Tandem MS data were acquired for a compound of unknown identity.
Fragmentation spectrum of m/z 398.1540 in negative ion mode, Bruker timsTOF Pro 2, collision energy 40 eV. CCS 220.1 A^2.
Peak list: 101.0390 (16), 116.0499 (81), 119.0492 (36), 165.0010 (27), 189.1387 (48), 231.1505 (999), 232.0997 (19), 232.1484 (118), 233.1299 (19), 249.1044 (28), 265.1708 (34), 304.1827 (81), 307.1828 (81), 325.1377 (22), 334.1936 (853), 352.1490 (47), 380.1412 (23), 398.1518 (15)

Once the [M-H]- adduct is accounted for, M = 398.1540 + 1.0073 = 399.1613 Da.
Candidates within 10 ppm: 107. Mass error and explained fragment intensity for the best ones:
C11H23F2N9O3S 0.0 ppm, 100%
C21H25N3O3S -1.0 ppm, 100%
C12H27FN7O3PS -1.2 ppm, 100%
C15H26N7O2PS +1.6 ppm, 100%
C16H25F4N3O2S +2.3 ppm, 99%
Result: C21H25N3O3S (-1.0 ppm, RDBE 11). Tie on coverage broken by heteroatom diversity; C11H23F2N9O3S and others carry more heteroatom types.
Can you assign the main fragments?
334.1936 C21H24N3O-, loss of sulfur dioxide (O2S)
307.1828 C20H23N2O-, loss of CHNO2S
304.1827 C20H22N3-, loss of CH2O3S
231.1505 C14H19N2O-, loss of C7H5NO2S
116.0499 C8H6N-, loss of C13H18N2O3S
Substructures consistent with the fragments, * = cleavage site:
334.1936 *CC(NC(=O)c1ccc(N2CCN(CC)CC2)cc1)c1ccccc1*
Pretty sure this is CCN1CCN(c2ccc(C(=O)NC3CS(=O)(=O)c4ccccc43)cc2)CC1 - formula checks out as C21H25N3O3S.
